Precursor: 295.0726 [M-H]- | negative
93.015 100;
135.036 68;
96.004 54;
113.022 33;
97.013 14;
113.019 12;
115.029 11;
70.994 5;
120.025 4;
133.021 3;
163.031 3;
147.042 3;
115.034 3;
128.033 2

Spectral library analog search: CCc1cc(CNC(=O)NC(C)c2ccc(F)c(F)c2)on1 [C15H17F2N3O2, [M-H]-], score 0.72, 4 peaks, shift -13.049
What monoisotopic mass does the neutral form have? 296.0795
Which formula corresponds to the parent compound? C14H14F2N2OS
Precursor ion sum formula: C14H13F2N2OS-
IHD? 8
Proposed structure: c1(CCNC(=O)CNc2cc(F)ccc2F)cccs1
Instrument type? Bruker timsTOF Pro 2
CE: 60 eV
Collision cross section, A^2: 169.6
